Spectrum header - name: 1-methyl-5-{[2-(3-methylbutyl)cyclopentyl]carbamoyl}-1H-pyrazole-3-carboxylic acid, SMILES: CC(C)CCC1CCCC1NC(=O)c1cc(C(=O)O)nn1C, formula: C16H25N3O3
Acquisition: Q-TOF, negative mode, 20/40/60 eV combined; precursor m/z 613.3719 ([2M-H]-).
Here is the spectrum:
125.0359 12
262.1921 8
306.1822 100
613.3710 2
CCS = 247.8
